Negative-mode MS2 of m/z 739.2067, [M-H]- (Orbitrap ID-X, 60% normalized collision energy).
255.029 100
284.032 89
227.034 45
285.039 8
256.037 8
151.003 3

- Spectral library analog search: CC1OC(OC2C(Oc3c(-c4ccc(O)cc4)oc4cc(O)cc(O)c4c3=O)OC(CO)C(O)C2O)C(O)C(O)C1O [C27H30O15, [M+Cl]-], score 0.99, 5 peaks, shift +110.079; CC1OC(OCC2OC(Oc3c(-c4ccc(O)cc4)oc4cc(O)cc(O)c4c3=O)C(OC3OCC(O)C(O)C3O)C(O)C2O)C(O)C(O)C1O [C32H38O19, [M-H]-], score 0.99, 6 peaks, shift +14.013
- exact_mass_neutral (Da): 740.2164
- Deduce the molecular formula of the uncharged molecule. C33H40O19
- Ion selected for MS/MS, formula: C33H39O19-
- Identify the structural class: Flavonoids / Flavonoid glycosides
- Metabolite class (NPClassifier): Shikimates and Phenylpropanoids / Flavonoids
- Which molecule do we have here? Clitorin
- Inferred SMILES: CC1OC(OCC2OC(Oc3c(-c4ccc(O)cc4)oc4cc(O)cc(O)c4c3=O)C(OC3OC(C)C(O)C(O)C3O)C(O)C2O)C(O)C(O)C1O
